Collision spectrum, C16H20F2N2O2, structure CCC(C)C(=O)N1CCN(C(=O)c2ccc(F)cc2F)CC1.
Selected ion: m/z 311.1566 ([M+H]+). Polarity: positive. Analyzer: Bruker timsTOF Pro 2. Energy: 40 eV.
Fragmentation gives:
141.015 999 C7H3F2O+
184.058 91 C9H8F2NO+
227.099 52 C11H13F2N2O+
113.020 36 C6H3F2+
210.073 22 C11H10F2NO+
CCS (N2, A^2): 173.3
